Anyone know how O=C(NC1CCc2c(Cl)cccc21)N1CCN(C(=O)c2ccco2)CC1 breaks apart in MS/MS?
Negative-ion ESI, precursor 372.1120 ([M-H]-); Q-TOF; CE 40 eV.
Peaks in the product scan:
67.018 = 20 "C4H3O-"
111.000 = 2 "C6H4Cl-"
111.057 = 38 "C5H7N2O-"
149.016 = 3 "C9H6Cl-"
153.067 = 3 "C7H9N2O2-"
164.028 = 9 "C9H7ClN-"
171.104 = 2
179.082 = 100 "C9H11N2O2-"
Collision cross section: 194.9
